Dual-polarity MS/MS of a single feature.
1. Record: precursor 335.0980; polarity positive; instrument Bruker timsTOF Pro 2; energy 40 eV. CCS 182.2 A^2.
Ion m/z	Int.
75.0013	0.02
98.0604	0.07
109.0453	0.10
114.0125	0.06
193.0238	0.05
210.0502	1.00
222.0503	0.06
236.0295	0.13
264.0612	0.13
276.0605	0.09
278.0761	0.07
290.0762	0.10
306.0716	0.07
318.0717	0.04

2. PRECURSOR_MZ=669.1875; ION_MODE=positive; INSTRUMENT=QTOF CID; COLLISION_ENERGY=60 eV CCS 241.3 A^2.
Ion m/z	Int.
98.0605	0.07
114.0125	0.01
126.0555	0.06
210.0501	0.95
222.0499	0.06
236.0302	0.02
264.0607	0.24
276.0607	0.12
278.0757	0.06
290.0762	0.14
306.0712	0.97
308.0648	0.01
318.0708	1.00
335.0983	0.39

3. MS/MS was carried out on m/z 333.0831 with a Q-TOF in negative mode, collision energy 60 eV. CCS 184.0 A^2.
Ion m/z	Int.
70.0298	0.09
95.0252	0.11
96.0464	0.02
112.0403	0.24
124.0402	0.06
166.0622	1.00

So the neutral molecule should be 334.0907 from 335.0980 as [M+H]+, 334.0901 from 669.1875 as [2M+H]+, 334.0904 from 333.0831 as [M-H]-.
Question: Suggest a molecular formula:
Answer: C15H15FN4O2S
Question: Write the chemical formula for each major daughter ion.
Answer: from the [2M+H]+ precursor, 318.0708 C15H13FN3O2S+; 290.0762 C14H13FN3OS+; 276.0607 C13H11FN3OS+; 264.0607 C12H11FN3OS+; 210.0501 C9H9FN3S+
Question: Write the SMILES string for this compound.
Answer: O=C1CCC(C(=O)Nc2nnc(Cc3ccc(F)cc3)s2)CN1
